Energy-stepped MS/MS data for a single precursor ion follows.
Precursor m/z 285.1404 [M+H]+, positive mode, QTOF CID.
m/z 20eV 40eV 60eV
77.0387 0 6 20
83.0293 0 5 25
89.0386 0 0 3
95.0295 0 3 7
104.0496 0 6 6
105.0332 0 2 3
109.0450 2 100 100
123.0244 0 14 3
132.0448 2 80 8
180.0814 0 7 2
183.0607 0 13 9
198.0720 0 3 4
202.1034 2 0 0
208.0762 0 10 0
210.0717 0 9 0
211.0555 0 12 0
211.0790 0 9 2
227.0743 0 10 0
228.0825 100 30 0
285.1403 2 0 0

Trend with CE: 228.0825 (C14H11FNO+) dominant early, 109.0450 (C7H6F+) dominant late.
Major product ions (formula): 228.0825 C14H11FNO+, 211.0555 C14H8FO+, 208.0762 C14H10NO+, 183.0607 C13H8F+, 132.0448 C8H6NO+, 109.0450 C7H6F+, 77.0387 C6H5+
What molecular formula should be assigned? C17H17FN2O
Annotation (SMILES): c1ccc(C(=O)NC2CC2)c(NCc2cccc(F)c2)c1
